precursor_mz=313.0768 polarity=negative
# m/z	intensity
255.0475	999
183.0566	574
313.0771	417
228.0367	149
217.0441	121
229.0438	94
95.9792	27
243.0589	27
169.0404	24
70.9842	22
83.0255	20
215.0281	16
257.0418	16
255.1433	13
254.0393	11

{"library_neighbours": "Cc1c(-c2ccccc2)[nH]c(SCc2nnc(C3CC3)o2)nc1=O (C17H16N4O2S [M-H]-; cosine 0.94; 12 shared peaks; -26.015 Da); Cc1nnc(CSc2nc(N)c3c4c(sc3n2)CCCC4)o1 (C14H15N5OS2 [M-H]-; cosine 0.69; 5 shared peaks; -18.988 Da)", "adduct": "[M-H]-", "candidate_formulas": "C10H17F2N2O5P (-0.8 ppm), C15H14N4O2S (+1.0 ppm), C10H14F4N4OS (+5.2 ppm), C9H16ClF5N2O2 (+6.5 ppm), C11H10N10S (+9.6 ppm); 64 CHNOPSFCl formulas within 10 ppm", "formula": "C15H14N4O2S", "smiles": "Cc1nnc(CSc2nc(=O)c(C)c(-c3ccccc3)[nH]2)o1", "name": "5-methyl-2-{[(5-methyl-1,3,4-oxadiazol-2-yl)methyl]sulfanyl}-6-phenyl-1,4-dihydropyrimidin-4-one", "instrument": "Bruker timsTOF Pro 2", "collision_energy": "20/40/60 eV combined", "ccs": "179.3"}
